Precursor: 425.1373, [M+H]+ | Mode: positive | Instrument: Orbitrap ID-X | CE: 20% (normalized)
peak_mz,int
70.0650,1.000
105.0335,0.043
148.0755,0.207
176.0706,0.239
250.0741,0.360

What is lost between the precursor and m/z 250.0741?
C10H9NO2
Chemical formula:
C22H21ClN4O3
How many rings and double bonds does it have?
14
What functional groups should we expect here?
amide, benzene ring, pyrrolidine, aryl chloride
Record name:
N-(1-{2-[3-(3-CHLOROPHENYL)-1,2,4-OXADIAZOL-5-YL]PYRROLIDIN-1-YL}-1-OXOPROPAN-2-YL)BENZAMIDE
Assigned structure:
CC(NC(=O)c1ccccc1)C(=O)N1CCCC1c1nc(-c2cccc(Cl)c2)no1
